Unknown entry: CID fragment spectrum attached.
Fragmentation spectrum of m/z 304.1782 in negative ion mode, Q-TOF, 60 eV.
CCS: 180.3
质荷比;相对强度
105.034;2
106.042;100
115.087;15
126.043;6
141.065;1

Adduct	[M-H]-
Formula	C15H23N5O2
Groups	amide, nitrile, urea
Smiles	c1(C#N)cc(NC(=O)NC(C)C(=O)NCC)n(C(C)(C)C)c1
Name	2-{[(1-tert-butyl-4-cyano-1H-pyrrol-2-yl)carbamoyl]amino}-N-ethylpropanamide
